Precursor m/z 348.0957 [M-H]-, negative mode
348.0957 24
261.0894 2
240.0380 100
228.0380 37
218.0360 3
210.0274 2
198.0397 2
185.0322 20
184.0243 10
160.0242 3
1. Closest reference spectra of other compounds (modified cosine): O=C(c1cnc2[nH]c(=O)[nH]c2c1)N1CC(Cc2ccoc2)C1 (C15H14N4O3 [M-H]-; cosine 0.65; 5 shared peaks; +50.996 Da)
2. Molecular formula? C17H14F3N3O2
3. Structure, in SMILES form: O=C(NCCc1ccc(O)cc1)c1ccc2nc(C(F)(F)F)[nH]c2c1
4. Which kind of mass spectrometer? Orbitrap ID-X
5. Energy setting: NCE 45%
